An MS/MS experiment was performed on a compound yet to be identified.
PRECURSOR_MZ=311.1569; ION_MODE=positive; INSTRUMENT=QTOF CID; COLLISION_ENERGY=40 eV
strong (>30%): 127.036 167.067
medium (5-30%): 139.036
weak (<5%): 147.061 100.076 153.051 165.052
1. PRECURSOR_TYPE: [M+H]+
2. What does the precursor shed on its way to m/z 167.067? C6H12N2O2
3. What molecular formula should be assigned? C16H20F2N2O2
4. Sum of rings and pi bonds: 7
5. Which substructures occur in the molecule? amide; primary amine; benzene ring; morpholine; aryl fluoride
6. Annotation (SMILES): Fc1cccc(F)c1C1(C(=O)N2CCOC(CN)C2)CCC1
7. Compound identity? 1-{4-[1-(2,6-difluorophenyl)cyclobutanecarbonyl]morpholin-2-yl}methanamine
